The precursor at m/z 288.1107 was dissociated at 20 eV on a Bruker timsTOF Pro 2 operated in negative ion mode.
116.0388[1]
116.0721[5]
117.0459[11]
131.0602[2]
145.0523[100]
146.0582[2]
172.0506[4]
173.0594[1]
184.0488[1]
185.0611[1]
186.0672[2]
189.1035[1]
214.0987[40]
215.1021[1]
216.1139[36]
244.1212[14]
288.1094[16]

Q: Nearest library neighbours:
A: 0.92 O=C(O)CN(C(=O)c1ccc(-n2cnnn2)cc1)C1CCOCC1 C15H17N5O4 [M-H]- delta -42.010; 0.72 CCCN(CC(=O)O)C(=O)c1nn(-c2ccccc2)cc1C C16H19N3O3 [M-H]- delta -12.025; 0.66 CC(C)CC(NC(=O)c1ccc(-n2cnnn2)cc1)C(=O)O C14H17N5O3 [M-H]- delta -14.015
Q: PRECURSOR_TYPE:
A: [M-H]-
Q: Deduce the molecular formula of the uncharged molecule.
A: C13H15N5O3
Q: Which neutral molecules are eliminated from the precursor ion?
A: CO2 (carbon dioxide) to 244.1212
Q: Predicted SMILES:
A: CCCN(CC(=O)O)C(=O)c1ccc(-n2cnnn2)cc1
